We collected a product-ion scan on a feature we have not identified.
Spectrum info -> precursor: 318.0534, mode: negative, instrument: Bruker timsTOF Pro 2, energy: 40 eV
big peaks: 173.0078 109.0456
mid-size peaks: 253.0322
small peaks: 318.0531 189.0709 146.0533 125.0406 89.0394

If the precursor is [M-H]-, then M = 318.0534 + 1.0073 = 319.0607 Da.
Formula: C12H12F3N3O2S, +1.4 ppm, RDBE 7 (one of 74 candidates at 10 ppm).
What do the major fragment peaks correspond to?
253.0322 C10H8FN3O2S-, loss of C2H3F2
173.0078 C7H6FO2S-, loss of C5H5F2N3
109.0456 C7H6F-, loss of C5H5F2N3O2S
89.0394 C7H5-, loss of C5H6F3N3O2S
Fragment-to-structure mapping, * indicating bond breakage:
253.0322 *n1cc(NS(=O)(=O)c2ccc(C)c(F)c2)cn1
173.0078 *S(=O)(=O)c1ccc(C)c(F)c1
109.0456 *c1ccc(C)c(F)c1
89.0394 *c1ccc(C)c(*)c1
In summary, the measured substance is Cc1ccc(S(=O)(=O)Nc2cnn(CC(F)F)c2)cc1F, of composition C12H12F3N3O2S.
